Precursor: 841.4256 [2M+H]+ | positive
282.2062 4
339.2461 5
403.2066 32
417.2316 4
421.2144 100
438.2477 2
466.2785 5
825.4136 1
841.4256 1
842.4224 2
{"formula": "C22H32N2O4S", "smiles": "C12CC3CC(O)(C1)CC(C(=O)NCc1ccc(CS(=O)(=O)NC(C)C)cc1)(C3)C2", "instrument": "Bruker timsTOF Pro 2", "collision_energy": "20 eV", "ccs": "279.4"}
